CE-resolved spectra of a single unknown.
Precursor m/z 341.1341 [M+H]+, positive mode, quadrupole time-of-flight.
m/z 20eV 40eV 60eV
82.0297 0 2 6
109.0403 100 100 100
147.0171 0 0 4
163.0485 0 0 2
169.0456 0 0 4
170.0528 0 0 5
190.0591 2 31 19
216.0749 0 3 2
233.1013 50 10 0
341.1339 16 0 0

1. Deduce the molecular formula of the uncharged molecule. C14H15F3N6O
2. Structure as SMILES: Cc1[nH]ncc1C(=O)N1CCN(c2nccc(C(F)(F)F)n2)CC1
